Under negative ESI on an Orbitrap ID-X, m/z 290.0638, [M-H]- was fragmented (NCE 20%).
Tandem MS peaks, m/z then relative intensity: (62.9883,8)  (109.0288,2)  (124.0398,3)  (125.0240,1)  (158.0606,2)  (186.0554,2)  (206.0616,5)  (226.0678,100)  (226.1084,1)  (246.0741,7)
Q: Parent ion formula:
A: C12H11F3NO4-
Q: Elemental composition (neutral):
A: C12H12F3NO4
Q: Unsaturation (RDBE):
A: 6
Q: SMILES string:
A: Cc1ccc(C(=O)N2CCC(C(=O)O)(C(F)(F)F)C2)o1
